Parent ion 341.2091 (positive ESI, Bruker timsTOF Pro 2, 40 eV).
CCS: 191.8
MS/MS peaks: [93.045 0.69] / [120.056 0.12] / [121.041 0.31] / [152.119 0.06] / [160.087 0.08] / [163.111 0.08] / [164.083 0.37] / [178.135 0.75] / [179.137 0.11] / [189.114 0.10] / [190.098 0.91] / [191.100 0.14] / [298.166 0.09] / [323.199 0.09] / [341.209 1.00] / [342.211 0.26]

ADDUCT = [M+H]+
FORMULA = C18H24N6O
SMILES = Cc1cnc(C(=O)N2CCN(c3cc(C)nc(C(C)C)n3)CC2)cn1
